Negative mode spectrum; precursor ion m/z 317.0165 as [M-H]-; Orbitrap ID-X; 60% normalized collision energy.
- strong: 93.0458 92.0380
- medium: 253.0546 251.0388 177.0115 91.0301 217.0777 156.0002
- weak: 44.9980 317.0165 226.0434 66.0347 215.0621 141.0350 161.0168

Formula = C15H11ClN2O2S
Name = 4-chloro-N-pyridin-3-ylnaphthalene-1-sulfonamide
Smiles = O=S(=O)(Nc1cccnc1)c1ccc(Cl)c2ccccc12
